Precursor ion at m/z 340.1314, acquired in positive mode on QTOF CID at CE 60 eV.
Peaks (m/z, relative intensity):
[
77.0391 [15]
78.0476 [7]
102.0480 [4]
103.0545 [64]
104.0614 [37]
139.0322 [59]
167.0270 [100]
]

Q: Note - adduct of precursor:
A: [M+H]+
Q: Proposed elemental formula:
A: C17H22ClNO4
Q: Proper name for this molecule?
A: 3-[1-(2-chloro-4,5-dimethylphenyl)-N-(oxan-4-yl)formamido]propanoic acid
Q: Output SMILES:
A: C1COCCC1N(CCC(=O)O)C(=O)c1cc(C)c(C)cc1Cl
